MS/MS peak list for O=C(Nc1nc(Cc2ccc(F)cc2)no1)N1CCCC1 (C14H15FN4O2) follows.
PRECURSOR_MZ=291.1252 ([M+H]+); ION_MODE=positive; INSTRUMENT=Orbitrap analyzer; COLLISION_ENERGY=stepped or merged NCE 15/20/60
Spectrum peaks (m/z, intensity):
[55.0540,640] C4H7+
[56.0128,115] C2H2NO+
[69.9920,27]
[70.0649,35] C4H8N+
[72.0806,64] C4H10N+
[83.0288,44]
[97.0759,105] C5H9N2+
[98.0599,562] C5H8NO+
[109.0447,1000] C7H6F+
[111.0475,29]
[115.0866,184] C5H11N2O+
[124.0554,112]
[135.0475,59]
[141.0658,193]
[149.0507,26] C8H6FN2+
[150.0346,25]
[151.0666,614] C8H8FN2+
[177.0460,205] C9H6FN2O+
[220.0519,63] C10H7FN3O2+
[291.1257,255] C14H16FN4O2+
